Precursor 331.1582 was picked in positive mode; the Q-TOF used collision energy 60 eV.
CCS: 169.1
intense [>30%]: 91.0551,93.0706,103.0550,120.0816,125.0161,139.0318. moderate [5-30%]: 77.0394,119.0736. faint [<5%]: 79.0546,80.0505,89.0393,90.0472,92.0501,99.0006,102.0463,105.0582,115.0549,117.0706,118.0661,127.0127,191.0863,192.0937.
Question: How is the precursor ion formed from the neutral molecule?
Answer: [M+H]+
Question: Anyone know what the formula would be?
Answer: C19H23ClN2O
Question: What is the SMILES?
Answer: c1cc(CCC(=O)NCc2ccc(CN(C)C)cc2)ccc1Cl
